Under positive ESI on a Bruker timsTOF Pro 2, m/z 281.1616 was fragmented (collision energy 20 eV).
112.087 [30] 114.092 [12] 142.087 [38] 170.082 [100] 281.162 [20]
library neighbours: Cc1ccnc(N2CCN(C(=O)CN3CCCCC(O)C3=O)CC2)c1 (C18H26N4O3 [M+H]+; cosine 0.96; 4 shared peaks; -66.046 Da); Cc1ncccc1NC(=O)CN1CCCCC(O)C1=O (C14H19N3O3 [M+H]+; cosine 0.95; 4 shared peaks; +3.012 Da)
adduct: [M+H]+
neutral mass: 280.1535
formula: C13H20N4O3
smiles: CN(Cc1ncc[nH]1)C(=O)CN1CCCCC(O)C1=O
name: 2-(3-hydroxy-2-oxoazepan-1-yl)-N-[(1H-imidazol-2-yl)methyl]-N-methylacetamide
